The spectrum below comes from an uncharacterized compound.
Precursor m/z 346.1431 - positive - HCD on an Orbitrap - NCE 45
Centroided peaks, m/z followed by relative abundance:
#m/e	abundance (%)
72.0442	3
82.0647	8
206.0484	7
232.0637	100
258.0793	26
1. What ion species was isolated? [M+H]+
2. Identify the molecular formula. C17H20ClN5O
3. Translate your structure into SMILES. CNC(=O)CN1CCN(c2ccc(-c3ccccc3Cl)nn2)CC1
